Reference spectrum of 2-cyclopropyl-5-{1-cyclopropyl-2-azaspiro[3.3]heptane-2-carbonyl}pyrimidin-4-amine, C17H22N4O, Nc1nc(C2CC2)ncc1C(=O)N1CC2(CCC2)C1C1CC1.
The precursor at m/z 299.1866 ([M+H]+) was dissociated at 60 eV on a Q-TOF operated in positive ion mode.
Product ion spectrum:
<pre>
162.0672[22] "C8H8N3O+"
134.0722[14] "C7H8N3+"
133.0641[5] "C9H9O+"
117.0453[3] "C7H5N2+"
107.0615[8]
106.0402[2] "C5H4N3+"
95.0247[100]
93.0707[4] "C7H9+"
91.0545[10] "C7H7+"
83.0605[2]
80.0502[2] "C5H6N+"
79.0547[8] "C6H7+"
77.0393[21] "C6H5+"
68.0142[30]
</pre>
